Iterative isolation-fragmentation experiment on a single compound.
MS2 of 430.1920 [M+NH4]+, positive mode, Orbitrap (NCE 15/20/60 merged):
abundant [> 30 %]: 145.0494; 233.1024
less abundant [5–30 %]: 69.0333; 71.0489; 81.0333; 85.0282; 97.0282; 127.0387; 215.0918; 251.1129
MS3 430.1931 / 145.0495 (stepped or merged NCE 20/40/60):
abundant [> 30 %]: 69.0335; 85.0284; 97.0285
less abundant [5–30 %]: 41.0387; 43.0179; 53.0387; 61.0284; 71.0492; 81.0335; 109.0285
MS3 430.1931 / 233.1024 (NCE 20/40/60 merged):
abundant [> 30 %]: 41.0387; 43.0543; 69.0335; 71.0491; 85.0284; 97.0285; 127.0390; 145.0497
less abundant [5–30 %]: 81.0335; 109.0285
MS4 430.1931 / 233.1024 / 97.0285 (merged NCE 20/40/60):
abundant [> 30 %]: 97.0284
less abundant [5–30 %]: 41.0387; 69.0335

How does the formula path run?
C16H32NO12+, minus C10H23NO8 gives C6H9O4+
C16H32NO12+, minus C6H15NO6 gives C10H17O6+, minus C5H12O4 gives C5H5O2+
formula	C16H28O12
class	Organic oxygen compounds > Organooxygen compounds > Carbohydrates and carbohydrate conjugates
smiles	C(O)C1OC(OC2OC(CO)C(O)C(O)C2O)C(O)C(OC(=O)C(C)C)C1O
